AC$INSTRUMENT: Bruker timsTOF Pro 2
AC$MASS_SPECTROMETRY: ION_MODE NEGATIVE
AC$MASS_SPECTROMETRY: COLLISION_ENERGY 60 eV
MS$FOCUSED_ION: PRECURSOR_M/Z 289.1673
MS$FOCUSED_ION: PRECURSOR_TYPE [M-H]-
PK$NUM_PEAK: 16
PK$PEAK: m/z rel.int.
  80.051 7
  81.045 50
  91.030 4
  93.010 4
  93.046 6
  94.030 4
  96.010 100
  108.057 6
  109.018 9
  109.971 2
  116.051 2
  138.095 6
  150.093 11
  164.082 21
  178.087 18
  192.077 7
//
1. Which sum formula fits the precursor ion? C15H21N4O2-
2. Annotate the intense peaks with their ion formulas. 192.077 C9H10N3O2-; 178.087 C10H12NO2-; 164.082 C8H10N3O-; 150.093 C9H12NO-; 96.010 C4H2NO2-; 93.046 C5H5N2-; 81.045 C4H5N2-; 80.051 C5H6N-
3. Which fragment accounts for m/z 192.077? C9H10N3O2-
4. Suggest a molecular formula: C15H22N4O2
5. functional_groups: amide, lactam, pyrazole
6. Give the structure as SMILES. C1CCC(N2CC(C(=O)NCc3ccnn3C)CC2=O)C1
